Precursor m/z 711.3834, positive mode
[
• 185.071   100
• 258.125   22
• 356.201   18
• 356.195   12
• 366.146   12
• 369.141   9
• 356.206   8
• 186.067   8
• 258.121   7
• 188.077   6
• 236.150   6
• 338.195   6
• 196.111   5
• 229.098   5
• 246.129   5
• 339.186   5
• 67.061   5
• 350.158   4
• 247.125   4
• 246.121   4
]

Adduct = [2M+H]+
Formula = C20H25N3O3
Smiles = Cc1cc(C(=O)N2CCOC3(CCOCC3)CC2)ccc1-n1cccn1
Instrument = Bruker timsTOF Pro 2
Collision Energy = 60 eV
Ccs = 271.8
